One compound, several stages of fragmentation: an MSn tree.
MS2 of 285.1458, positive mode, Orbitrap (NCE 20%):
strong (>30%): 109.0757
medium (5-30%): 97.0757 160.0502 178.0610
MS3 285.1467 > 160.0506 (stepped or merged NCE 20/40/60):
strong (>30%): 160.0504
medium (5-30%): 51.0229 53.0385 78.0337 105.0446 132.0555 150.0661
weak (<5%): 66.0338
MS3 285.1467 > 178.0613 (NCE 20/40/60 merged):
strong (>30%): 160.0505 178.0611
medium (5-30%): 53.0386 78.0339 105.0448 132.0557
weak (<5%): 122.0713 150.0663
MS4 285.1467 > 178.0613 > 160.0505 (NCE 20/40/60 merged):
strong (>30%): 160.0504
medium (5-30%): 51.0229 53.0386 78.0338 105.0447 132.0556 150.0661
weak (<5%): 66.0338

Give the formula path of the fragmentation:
C14H17N6O+ -(C6H11N3)-> C8H6N3O+
How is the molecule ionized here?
[M+H]+
Chemical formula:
C14H16N6O
Any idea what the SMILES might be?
Cc1ccn2ncc(C(=O)NCc3cnn(C)c3C)c2n1
